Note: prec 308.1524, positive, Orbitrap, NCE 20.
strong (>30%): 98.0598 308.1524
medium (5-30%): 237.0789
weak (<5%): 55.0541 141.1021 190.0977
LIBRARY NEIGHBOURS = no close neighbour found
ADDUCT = [M+H]+
NEUTRAL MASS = 307.1451
FORMULA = C16H22ClN3O
NEUTRAL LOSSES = C4H9N (pyrrolidine) to 237.0789
SMILES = Cc1ccc(Cl)cc1N1CCN(C(=O)N2CCCC2)CC1
NAME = 1-(5-chloro-2-methylphenyl)-4-(1-pyrrolidinylcarbonyl)piperazine
